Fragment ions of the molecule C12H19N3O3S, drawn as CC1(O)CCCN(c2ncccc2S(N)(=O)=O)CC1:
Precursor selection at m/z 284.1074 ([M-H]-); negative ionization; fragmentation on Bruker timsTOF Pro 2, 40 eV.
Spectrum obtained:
284.1081 100
78.9741 70
79.9819 67
77.9659 61
172.0185 42
108.0570 34
256.0762 32
93.0465 20
CCS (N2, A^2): 159.8
